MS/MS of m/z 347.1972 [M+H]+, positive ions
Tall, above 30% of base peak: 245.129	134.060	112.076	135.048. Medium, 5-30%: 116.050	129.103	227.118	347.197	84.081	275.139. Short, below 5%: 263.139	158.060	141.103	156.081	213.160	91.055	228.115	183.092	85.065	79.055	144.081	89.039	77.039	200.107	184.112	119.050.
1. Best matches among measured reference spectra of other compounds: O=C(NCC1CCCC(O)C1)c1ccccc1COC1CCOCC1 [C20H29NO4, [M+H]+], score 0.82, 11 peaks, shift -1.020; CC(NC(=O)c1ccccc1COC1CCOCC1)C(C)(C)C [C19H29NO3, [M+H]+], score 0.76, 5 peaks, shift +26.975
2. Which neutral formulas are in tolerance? C16H27FN2O5 (-1.4 ppm), C19H26N2O4 (+1.9 ppm), C18H29F2O2P (+7.5 ppm); 38 CHNOPSFCl formulas within 10 ppm
3. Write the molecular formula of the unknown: C19H26N2O4
4. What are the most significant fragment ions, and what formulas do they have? 245.129 C14H17N2O2+; 134.060 C8H8NO+; 112.076 C6H10NO+
5. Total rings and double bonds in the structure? 8
6. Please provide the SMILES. C1COCCC1OCc1ccccc1C(=O)NC1CCC(=O)NC1C
7. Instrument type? Bruker timsTOF Pro 2
8. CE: stepped 20/40/60 eV
9. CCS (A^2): 178.2
